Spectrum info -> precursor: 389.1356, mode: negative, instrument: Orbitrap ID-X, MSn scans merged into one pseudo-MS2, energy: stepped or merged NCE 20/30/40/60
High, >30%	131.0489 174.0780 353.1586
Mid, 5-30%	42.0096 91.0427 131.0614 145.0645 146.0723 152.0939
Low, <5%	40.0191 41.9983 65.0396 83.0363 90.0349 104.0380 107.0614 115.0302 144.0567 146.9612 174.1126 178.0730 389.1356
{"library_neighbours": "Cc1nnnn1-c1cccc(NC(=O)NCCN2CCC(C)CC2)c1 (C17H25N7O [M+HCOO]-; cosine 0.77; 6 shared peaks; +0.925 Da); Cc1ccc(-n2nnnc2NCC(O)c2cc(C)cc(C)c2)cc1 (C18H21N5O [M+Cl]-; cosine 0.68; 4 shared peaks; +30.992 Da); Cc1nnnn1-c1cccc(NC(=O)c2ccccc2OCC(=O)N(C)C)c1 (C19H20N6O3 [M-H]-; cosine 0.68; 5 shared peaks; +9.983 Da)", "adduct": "[M+Cl]-", "candidate_formulas": "C16H32Cl2N2S (-0.4 ppm), C15H18N10O (-0.9 ppm), C19H25ClF2N2 (-3.5 ppm); 27 CHNOPSFCl formulas within 5 ppm", "formula": "C15H18N10O", "precursor_ion": "C15H18ClN10O-", "diagnostic_ions": "41.9983 = cyanate", "rdbe": "12", "groups": "urea, benzene ring", "smiles": "Cc1nnnn1-c1cccc(NC(=O)NC2CCc3nnnn3CC2)c1"}
